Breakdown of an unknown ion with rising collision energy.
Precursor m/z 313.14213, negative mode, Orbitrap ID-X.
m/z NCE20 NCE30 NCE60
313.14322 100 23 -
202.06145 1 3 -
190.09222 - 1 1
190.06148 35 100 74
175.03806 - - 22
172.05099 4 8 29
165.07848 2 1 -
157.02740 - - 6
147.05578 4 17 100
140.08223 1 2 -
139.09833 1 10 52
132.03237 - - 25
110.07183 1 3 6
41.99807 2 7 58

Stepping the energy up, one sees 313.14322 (C15H17N6O2-) lose its lead to 147.05578 (C8H7N2O-).
Q: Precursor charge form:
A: [M-H]-
Q: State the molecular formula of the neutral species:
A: C15H18N6O2
Q: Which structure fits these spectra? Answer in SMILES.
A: CC(C)c1n[nH]c(CNC(=O)c2ccc3[nH]c(=O)n(C)c3c2)n1
